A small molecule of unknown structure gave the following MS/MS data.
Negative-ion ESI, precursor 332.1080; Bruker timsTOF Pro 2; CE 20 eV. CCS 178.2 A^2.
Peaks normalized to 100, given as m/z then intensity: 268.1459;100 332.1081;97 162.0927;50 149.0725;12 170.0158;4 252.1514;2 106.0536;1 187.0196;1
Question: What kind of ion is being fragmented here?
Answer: [M-H]-
Question: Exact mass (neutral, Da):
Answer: 333.1147
Question: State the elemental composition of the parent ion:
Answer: C16H18N3O3S-
Question: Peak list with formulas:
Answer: 170.0158 C6H6N2O2S-; 162.0927 C10H12NO-
Question: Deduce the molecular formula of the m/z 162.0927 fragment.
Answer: C10H12NO-
Question: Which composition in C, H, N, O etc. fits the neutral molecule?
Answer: C16H19N3O3S
Question: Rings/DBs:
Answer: 9
Question: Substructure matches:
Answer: amide, sulfonamide, benzene ring, pyridine
Question: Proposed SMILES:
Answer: CC(=O)Nc1cc(C)c(S(=O)(=O)Nc2ccc(C)cn2)c(C)c1
Question: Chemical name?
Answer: N-{3,5-dimethyl-4-[(5-methylpyridin-2-yl)sulfamoyl]phenyl}acetamide
